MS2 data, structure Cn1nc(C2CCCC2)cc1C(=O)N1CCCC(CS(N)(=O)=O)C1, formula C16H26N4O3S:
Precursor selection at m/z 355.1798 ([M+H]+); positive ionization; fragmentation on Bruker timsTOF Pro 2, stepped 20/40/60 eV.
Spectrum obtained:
Large (above 30% of base peak): 355.1809 [C16H27N4O3S+],177.1030 [C10H13N2O+]
Medium (5-30%): 109.0403 [C5H5N2O+],109.0767 [C6H9N2+]
Small (below 5%): 81.0709 [C6H9+],98.0971 [C6H12N+],205.0650,163.1239,162.0591 [C6H12NO2S+],149.1077 [C9H13N2+],79.0551 [C6H7+],124.0766 [C7H10NO+],122.0845 [C7H10N2+]
Ion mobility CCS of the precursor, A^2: 181.6
